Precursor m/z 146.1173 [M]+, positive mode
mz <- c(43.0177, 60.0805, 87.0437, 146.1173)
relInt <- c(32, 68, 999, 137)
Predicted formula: C7H16NO2+
Diagnostic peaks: 60.0805 = protonated trimethylamine
What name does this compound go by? acetylcholine
Propose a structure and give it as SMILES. CC(=O)OCC[N+](C)(C)C
Which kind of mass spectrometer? Orbitrap ID-X
Energy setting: NCE 20%
